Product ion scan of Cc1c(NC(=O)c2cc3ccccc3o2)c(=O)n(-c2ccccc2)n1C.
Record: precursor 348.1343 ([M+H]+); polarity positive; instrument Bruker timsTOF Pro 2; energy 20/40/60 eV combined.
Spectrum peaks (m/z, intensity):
89.0391,0.170
145.0290,1.000
330.1242,0.353
348.1350,0.410
Collision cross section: 184.6
